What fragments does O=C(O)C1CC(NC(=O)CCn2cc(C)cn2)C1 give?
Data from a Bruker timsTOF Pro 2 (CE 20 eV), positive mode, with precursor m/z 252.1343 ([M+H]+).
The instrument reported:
- 5-30%: 83.061 [C4H7N2+]; 99.045 [C5H7O2+]; 170.082 [C8H12NO3+]; 252.135 [C12H18N3O3+]
- above 30% of base peak: 137.071 [C7H9N2O+]; 152.071 [C8H10NO2+]
